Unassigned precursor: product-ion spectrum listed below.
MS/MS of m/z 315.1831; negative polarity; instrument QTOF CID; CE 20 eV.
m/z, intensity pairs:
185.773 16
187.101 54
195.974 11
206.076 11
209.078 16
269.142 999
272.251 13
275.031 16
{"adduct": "[M-H]-", "neutral_mass": "316.1899", "precursor_ion": "C17H23N4O2-", "fragments": "269.142 C15H17N4O-", "neutral_losses": "C2H6O (ethanol) to 269.142", "formula": "C17H24N4O2", "rdbe": "8", "groups": "alcohol; pyrazole", "smiles": "CCOC1CC(O)(CNc2nccn3nc(C4CCC4)cc23)C1"}
